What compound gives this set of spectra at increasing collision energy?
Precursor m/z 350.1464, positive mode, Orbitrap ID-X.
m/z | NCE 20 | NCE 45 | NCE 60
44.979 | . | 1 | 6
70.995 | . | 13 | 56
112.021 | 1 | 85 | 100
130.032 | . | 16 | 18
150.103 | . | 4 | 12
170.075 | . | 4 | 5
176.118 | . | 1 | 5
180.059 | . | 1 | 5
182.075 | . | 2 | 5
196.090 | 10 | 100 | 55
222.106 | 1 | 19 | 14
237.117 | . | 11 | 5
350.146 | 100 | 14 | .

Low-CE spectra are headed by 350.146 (C16H24N5S2+); high-CE spectra are headed by 112.021 (C5H6NS+).
Adduct: [M+H]+
Fragments: 237.117 C11H17N4S+; 222.106 C11H16N3S+; 196.090 C9H14N3S+; 150.103 C8H12N3+; 112.021 C5H6NS+
Formula: C16H23N5S2
Smiles: CCc1cc(N2CCN(Cc3csc(C)n3)CC2)nc(SC)n1
